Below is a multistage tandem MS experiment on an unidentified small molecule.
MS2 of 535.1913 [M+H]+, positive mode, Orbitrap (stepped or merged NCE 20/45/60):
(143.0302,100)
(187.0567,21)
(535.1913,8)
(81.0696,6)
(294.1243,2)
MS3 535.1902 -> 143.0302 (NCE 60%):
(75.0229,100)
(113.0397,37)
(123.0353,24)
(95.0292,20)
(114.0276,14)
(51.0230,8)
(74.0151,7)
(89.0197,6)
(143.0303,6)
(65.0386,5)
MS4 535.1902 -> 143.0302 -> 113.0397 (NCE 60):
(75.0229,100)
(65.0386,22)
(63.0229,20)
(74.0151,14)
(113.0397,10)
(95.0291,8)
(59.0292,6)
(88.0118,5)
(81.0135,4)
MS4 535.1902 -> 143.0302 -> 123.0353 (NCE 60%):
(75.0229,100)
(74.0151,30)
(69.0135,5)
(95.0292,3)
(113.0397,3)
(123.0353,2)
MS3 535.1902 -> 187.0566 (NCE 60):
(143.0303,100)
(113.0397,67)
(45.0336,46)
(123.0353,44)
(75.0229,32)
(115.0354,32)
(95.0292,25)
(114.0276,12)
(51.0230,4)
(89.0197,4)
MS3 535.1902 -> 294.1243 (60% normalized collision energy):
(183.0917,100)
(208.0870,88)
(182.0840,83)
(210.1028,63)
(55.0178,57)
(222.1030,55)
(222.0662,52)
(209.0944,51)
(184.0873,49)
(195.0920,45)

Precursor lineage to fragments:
C27H25F2N6O4+ -(C20H20N6O3)-> C7H5F2O+
C27H25F2N6O4+ -(C18H16N6O2)-> C9H9F2O2+
1. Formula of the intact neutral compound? C27H24F2N6O4
2. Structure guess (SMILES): COc1cnccc1Nc1nc(-c2nn(Cc3c(F)cc(OCCO)cc3F)c3ccccc23)ncc1OC
